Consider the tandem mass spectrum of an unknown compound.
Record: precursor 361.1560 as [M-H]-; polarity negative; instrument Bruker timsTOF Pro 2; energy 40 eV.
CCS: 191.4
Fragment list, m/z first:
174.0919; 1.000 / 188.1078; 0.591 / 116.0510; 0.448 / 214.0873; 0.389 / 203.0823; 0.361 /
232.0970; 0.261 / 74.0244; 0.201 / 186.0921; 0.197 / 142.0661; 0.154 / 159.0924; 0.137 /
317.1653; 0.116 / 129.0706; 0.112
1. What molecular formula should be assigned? C22H22N2O3
2. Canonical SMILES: O=C(NC(Cc1c[nH]c2ccccc12)C(=O)O)C1CCc2ccccc2C1
